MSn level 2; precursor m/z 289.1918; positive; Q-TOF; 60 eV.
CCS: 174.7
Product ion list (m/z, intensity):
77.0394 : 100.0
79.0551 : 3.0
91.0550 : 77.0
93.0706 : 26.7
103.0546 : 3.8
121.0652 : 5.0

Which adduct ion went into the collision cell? [M+H]+
Monoisotopic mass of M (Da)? 288.1838
Give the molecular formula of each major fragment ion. 93.0706 C7H9+, 91.0550 C7H7+, 77.0394 C6H5+
Fingerprint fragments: 91.0550 = benzyl/tropylium; 77.0394 = phenyl
Elemental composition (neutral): C17H24N2O2
Anyone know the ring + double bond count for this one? 7
Putative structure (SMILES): O=C(NC1CCN(Cc2ccc(CO)cc2)C1)C1CCC1
